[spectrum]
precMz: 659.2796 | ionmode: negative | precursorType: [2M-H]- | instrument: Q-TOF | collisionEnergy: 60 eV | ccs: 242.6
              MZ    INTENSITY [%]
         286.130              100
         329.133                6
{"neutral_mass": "330.1440", "formula": "C15H18N6O3"}
